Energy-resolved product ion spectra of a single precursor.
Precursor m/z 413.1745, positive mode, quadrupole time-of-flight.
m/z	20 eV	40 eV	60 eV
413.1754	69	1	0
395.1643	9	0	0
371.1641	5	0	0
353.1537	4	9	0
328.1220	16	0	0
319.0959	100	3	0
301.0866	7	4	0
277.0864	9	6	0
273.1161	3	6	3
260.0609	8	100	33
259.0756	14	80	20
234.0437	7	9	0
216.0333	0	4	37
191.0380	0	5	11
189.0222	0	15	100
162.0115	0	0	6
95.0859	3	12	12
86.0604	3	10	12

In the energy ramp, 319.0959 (C15H16ClN4O2+) starts as the base peak and 189.0222 (C10H6ClN2+) ends as it.
In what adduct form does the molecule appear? [M+H]+. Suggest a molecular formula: C22H25ClN4O2. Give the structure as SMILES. CC(=O)N1CCN(C(=O)c2ccnc(-c3ccc(Cl)cc3)n2)CC12CCCCC2.
